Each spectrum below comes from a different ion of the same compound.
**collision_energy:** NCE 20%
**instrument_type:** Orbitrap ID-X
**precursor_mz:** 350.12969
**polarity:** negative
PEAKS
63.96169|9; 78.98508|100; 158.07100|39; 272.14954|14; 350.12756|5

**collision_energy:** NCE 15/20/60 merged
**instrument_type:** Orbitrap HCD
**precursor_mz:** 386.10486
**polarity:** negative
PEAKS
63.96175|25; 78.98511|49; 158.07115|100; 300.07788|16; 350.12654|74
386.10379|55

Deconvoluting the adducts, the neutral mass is 351.1370 from 350.12969 as [M-H]-; 351.1355 from 386.10486 as [M+Cl]-.
1. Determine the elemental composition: C15H21N5O3S
2. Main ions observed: from the [M+Cl]- precursor, 350.12654 C15H20N5O3S-, 78.98511 CH3O2S-, 63.96175 O2S-
3. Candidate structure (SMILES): O=S(C)(=O)N(C)CC(=O)NCCn1nc(-c2ccncc2)cc1C
